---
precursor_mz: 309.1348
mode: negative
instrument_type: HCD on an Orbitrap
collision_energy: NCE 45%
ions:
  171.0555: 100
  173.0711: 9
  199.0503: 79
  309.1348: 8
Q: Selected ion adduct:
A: [M-H]-
Q: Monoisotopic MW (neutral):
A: 310.1430
Q: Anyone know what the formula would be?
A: C17H18N4O2
Q: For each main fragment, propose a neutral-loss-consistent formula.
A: 199.0503 C11H7N2O2-, 173.0711 C10H9N2O-, 171.0555 C10H7N2O-
Q: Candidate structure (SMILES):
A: Cn1cccc1CNC(=O)CCc1nc(=O)c2ccccc2[nH]1
